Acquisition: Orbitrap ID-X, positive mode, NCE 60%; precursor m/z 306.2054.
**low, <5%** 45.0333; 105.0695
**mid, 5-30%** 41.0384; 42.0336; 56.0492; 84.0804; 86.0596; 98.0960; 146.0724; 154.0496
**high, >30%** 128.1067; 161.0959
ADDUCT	[M+H]+
CANDIDATE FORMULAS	C12H28N5O2P (+0.2 ppm), C13H28ClN5O (-0.4 ppm), C16H29F2NS (-2.5 ppm), C18H27NO3 (-3.2 ppm); 6 CHNOPSFCl formulas within 5 ppm
FORMULA	C18H27NO3
PRECURSOR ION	C18H28NO3+
SMILES	CC(CN1CCOCC1)OC(=O)c1ccc(C(C)(C)C)cc1
